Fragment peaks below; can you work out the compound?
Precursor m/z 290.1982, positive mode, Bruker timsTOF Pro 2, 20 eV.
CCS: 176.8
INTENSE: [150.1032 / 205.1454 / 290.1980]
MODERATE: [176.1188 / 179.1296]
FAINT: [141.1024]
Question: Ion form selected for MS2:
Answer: [M+H]+
Question: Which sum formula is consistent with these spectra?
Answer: C15H23N5O
Question: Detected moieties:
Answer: amide, tertiary amine, aniline nitrogen, piperazine, pyrimidine
Question: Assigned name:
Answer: 2-[4-(4,5-dimethylpyrimidin-2-yl)piperazin-1-yl]-N-(prop-2-en-1-yl)acetamide
Question: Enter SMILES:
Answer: C=CCNC(=O)CN1CCN(c2ncc(C)c(C)n2)CC1
